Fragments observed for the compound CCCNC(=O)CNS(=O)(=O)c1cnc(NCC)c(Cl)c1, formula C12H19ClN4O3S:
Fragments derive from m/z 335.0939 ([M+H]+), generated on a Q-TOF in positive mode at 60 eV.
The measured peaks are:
140.014/100; 141.022/43 C6H6ClN2+; 111.995/32 C5H3ClN+; 114.011/27 C5H5ClN+; 157.017/21; 105.045/19 C6H5N2+; 139.007/14; 78.034/10 C5H4N+; 219.994/9 C6H7ClN3O2S+; 129.022/8; 87.000/7; 156.010/6; 93.045/5 C5H5N2+; 204.984/5 C6H6ClN2O2S+; 113.003/5; 76.019/5 C5H2N+; 248.026/4 C8H11ClN3O2S+; 127.990/4; 127.006/4 C5H4ClN2+; 128.014/4.
